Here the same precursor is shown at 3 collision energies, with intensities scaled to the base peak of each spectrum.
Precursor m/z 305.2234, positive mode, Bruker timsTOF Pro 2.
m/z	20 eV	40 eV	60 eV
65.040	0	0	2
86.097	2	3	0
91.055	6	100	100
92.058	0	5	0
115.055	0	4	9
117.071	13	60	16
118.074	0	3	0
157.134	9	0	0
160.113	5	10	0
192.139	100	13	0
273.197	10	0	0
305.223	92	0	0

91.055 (C7H7+) becomes the base peak at high energy, while 192.139 (C12H18NO+) holds that role at low energy.
Precursor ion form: [M+H]+. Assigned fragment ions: 192.139 C12H18NO+, 160.113 C11H14N+, 117.071 C9H9+, 91.055 C7H7+. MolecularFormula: C18H28N2O2. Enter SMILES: COCC(Cc1ccccc1)N(C)CC(=O)NC1CCCC1.
